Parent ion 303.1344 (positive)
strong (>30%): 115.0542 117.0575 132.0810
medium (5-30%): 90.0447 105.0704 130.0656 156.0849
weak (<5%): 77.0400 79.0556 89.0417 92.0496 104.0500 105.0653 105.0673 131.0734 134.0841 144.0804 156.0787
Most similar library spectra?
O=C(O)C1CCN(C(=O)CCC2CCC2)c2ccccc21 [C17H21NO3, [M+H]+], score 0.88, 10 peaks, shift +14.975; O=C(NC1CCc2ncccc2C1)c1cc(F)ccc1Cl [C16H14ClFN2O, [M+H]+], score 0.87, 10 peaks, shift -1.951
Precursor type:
[M+H]+
Theoretical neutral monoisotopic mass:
302.1267
Formula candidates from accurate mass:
C16H18N2O4 (+1.5 ppm), C13H22ClF3O2 (+3.6 ppm), C16H21ClF2O (+7.4 ppm), C9H23FN4O2S2 (+8.2 ppm); 41 CHNOPSFCl formulas within 10 ppm
Formula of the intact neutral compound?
C16H18N2O4
Label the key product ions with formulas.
132.0810 C9H10N+, 117.0575 C8H7N+, 115.0542 C9H7+
Identify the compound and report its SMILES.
CC(=O)N1CCC(NC(=O)C2(C(=O)O)CC2)c2ccccc21
Instrument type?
Bruker timsTOF Pro 2
Energy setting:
60 eV
CCS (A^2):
166.2
